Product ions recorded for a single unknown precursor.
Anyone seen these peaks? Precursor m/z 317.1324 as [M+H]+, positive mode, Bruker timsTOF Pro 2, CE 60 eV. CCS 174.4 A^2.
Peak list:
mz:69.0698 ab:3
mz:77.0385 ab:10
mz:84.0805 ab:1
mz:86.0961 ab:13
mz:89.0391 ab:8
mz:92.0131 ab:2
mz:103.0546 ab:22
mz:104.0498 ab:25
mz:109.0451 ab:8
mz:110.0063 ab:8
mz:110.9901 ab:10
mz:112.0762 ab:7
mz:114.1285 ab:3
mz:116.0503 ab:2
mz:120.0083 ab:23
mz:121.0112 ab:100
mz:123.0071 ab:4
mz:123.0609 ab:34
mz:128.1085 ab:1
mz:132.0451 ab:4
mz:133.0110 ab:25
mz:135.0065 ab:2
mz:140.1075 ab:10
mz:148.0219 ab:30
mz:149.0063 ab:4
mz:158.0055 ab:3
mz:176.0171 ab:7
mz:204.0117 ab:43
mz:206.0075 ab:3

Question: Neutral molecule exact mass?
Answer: 316.1245
Question: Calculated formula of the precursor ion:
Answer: C17H21N2O2S+
Question: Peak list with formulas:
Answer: 204.0117 C10H6NO2S+, 176.0171 C9H6NOS+, 148.0219 C8H6NS+, 140.1075 C8H14NO+, 120.0083 C6H2NO2+, 104.0498 C7H6N+, 86.0961 C5H12N+, 77.0385 C6H5+
Question: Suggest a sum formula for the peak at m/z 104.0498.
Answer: C7H6N+
Question: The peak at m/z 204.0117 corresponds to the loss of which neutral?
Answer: C7H15N
Question: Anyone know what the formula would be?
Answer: C17H20N2O2S
Question: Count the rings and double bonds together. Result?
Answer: 9
Question: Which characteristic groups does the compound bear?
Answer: amide; pyridine; piperidine; thiophene
Question: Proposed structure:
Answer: CCC1CCCCN1C(=O)c1ccc(-c2cccs2)[nH]c1=O
